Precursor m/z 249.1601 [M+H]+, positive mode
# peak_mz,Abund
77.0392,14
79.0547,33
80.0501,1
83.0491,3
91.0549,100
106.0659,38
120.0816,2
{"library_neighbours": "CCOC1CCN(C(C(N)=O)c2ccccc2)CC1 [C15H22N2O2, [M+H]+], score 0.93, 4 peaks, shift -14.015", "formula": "C14H20N2O2", "fragments": "106.0659 C7H8N+; 91.0549 C7H7+; 79.0547 C6H7+; 77.0392 C6H5+", "smiles": "NC(C(=O)N(C)CC1CCOC1)c1ccccc1", "name": "2-amino-N-methyl-N-[(oxolan-3-yl)methyl]-2-phenylacetamide", "instrument": "Bruker timsTOF Pro 2", "collision_energy": "60 eV", "ccs": "157.6"}
